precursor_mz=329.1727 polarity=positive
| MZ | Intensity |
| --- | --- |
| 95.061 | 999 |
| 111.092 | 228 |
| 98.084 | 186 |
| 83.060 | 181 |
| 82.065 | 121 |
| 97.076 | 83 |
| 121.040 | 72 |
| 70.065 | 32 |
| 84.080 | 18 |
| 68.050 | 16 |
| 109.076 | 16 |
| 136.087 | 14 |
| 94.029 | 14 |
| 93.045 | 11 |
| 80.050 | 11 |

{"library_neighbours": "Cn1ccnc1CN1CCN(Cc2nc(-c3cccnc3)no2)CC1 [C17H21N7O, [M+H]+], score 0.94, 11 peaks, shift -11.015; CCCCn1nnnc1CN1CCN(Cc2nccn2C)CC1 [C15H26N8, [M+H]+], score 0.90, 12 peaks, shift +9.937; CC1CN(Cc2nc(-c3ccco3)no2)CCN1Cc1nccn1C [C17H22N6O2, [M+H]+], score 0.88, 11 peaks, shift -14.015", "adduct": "[M+H]+", "neutral_mass": "328.1648", "candidate_formulas": "C16H20N6O2 (+2.0 ppm), C20H24O4 (-6.2 ppm), C13H21F5N4 (-9.8 ppm); 45 CHNOPSFCl formulas within 10 ppm", "formula": "C16H20N6O2", "groups": "tertiary amine; piperazine; furan; imidazole", "smiles": "c1cnc(CN2CCN(Cc3nc(-c4ccco4)no3)CC2)n1C", "name": "1-{[3-(furan-2-yl)-1,2,4-oxadiazol-5-yl]methyl}-4-[(1-methyl-1H-imidazol-2-yl)methyl]piperazine", "instrument": "Bruker timsTOF Pro 2", "collision_energy": "60 eV", "ccs": "175.1"}
